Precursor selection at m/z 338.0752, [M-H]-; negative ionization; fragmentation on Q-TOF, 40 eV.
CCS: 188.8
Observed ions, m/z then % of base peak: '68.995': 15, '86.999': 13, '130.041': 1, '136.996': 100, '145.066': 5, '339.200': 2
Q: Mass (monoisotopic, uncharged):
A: 339.0831
Q: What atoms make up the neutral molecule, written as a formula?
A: C15H12F3N3O3
Q: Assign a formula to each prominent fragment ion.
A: 145.066 C10H9O-, 136.996 C3F3N2O-, 68.995 CF3-
Q: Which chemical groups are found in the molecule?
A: amide, benzene ring, furan, trifluoromethyl
Q: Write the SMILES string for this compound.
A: FC(F)(F)c1nc(CNC(=O)c2coc3ccc(CC)cc23)no1
